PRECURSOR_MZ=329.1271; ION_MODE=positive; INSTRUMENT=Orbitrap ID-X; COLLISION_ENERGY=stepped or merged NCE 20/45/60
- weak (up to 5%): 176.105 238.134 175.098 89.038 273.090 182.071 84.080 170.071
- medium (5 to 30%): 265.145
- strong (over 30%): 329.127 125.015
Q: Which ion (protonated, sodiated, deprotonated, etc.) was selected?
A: [M+H]+
Q: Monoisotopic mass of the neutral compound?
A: 328.1203
Q: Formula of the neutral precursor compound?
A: C16H17ClN6
Q: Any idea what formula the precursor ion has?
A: C16H18ClN6+
Q: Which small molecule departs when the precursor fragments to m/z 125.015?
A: C9H12N6
Q: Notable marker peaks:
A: 125.015 = chlorobenzyl
Q: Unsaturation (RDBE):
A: 11
Q: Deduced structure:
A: Clc1ccccc1Cn1nnc2c(N3CCCCC3)ncnc21
